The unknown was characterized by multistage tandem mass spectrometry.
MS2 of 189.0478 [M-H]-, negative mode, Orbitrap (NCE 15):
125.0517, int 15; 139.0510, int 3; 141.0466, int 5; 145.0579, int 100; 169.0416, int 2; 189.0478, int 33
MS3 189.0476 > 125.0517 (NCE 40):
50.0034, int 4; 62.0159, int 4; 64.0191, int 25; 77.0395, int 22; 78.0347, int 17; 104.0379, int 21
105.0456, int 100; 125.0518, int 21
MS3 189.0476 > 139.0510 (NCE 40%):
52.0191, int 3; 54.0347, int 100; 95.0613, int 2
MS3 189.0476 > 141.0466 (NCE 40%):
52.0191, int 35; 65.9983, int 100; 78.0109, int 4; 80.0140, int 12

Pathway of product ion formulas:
C7H7F2N2O2- -(CHFO2)-> C6H6FN2-
C7H7F2N2O2- -(CF2)-> C6H7N2O2-
C7H7F2N2O2- -(CHFO)-> C6H6FN2O-
Give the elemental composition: C7H8F2N2O2
Elucidated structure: Cc1nn(C)c(C(F)F)c1C(=O)O
